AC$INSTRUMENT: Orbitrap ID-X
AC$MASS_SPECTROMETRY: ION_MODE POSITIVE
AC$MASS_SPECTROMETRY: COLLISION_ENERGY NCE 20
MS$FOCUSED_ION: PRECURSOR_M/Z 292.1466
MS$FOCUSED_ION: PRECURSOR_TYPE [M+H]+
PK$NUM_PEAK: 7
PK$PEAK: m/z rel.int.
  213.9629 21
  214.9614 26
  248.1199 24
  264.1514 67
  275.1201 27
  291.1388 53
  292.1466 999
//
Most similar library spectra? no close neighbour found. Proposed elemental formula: C15H18FN3O2. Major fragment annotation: 291.1388 C15H18FN3O2+; 264.1514 C14H19FN3O+. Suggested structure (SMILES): CC1CC(=O)NN=C1c1ccc(N2CCOCC2)c(F)c1.
